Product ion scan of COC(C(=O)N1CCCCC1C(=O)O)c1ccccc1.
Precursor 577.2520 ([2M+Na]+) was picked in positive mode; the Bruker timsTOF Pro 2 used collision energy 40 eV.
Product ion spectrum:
189.0530 100; 300.1206 75; 157.0276 19; 240.0978 2
